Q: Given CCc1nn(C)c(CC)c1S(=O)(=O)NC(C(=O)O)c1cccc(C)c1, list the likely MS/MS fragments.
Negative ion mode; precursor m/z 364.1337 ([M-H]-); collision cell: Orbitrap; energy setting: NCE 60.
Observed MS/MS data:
STRONG (30-100%): m/z 54.034 / 135.093 / 201.071 / 109.077
MEDIUM (5-30%): m/z 121.077 / 133.077 / 136.064 / 63.962 / 41.003
WEAK (0-5%): m/z 122.049 / 153.067 / 59.013 / 52.019 / 95.061 / 137.108 / 151.088
